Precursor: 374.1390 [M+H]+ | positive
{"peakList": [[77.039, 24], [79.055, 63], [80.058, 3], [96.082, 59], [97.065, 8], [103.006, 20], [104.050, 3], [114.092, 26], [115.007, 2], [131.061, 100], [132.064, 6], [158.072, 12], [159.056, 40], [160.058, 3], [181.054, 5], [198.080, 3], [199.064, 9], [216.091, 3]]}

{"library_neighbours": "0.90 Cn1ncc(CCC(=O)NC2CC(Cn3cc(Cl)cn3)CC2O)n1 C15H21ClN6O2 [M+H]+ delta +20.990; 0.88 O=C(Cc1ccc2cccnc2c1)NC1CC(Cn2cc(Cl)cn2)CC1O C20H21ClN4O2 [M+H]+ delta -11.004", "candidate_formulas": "C18H22F3NO2S (-1.6 ppm), C18H20ClN5O2 (+3.1 ppm), C14H26Cl2FN3O3 (-4.8 ppm), C21H18F3NO2 (+7.4 ppm); 93 CHNOPSFCl formulas within 10 ppm", "formula": "C18H20ClN5O2", "fragments": "159.056 C9H7N2O+; 158.072 C9H8N3+; 131.061 C8H7N2+; 114.092 C6H12NO+; 103.006 C3H4ClN2+; 96.082 C6H10N+; 79.055 C6H7+; 77.039 C6H5+", "rdbe": "11", "smiles": "O=C(Cc1n[nH]c2ccccc12)NC1CC(Cn2cc(Cl)cn2)CC1O", "instrument": "Bruker timsTOF Pro 2", "collision_energy": "40 eV", "ccs": "190.3"}
